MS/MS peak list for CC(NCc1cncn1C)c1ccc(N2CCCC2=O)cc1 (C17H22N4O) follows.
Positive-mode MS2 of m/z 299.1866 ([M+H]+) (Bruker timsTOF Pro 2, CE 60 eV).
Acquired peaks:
above 30% of base peak: [83.061]
5-30%: [120.082 132.081 133.089 170.097 188.108]
below 5%: [95.061 96.057 103.055 105.070 117.058 117.070 118.066 130.066 144.082 145.089 158.097 160.112]
